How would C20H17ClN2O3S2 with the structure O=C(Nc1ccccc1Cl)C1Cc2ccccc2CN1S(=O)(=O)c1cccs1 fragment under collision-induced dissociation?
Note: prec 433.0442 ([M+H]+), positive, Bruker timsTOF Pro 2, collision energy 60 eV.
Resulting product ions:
70.995 3, 82.995 21, 90.967 2, 98.990 59, 103.054 4, 130.066 68, 132.080 5, 146.958 100
Ion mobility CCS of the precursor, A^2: 189.6
